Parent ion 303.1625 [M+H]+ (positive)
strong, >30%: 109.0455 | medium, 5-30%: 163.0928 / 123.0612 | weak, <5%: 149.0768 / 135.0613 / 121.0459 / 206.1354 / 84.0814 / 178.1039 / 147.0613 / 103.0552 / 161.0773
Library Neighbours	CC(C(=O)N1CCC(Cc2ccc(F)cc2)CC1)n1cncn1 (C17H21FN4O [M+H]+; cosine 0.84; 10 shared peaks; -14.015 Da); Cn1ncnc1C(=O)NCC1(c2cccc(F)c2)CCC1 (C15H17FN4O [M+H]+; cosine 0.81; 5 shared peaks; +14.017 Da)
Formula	C16H19FN4O
Diagnostic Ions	109.0455 = fluorobenzyl
Smiles	CC(C(=O)NCC1(c2ccc(F)cc2)CCC1)n1cncn1
Instrument	Bruker timsTOF Pro 2
Collision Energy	40 eV
Ccs	167.1
